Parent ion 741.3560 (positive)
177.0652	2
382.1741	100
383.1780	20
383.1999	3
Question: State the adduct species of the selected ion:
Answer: [2M+Na]+
Question: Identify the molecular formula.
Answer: C19H25N3O4
Question: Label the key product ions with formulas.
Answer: 382.1741 C19H25N3NaO4+
Question: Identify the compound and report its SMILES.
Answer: O=C(O)c1ccccc1C1CCN(C(=O)NCC2CCCNC2=O)CC1
Question: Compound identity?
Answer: 2-(1-{[(2-oxopiperidin-3-yl)methyl]carbamoyl}piperidin-4-yl)benzoic acid
Question: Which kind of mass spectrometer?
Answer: Bruker timsTOF Pro 2
Question: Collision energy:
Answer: 20/40/60 eV combined
Question: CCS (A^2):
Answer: 259.3
